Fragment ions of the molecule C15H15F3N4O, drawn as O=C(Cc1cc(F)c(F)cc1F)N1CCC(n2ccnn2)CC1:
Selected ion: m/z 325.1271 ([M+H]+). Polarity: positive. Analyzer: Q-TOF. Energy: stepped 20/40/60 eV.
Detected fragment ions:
strong (>30%): 84.082 145.027 256.095
medium (5-30%): 325.128
weak (<5%): 202.048
Ion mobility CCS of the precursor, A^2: 171.7
